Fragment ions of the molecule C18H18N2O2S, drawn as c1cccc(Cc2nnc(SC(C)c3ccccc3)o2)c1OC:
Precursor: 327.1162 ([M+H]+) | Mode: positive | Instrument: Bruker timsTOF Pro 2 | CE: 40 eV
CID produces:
LOW: 77.039 [C6H5+]	79.055 [C6H7+]	114.996 [C3H3N2OS+]
MID: 91.054 [C7H7+]	223.054	103.055 [C8H7+]
HIGH: 105.070 [C8H9+]	121.065 [C8H9O+]
CCS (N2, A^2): 252.0
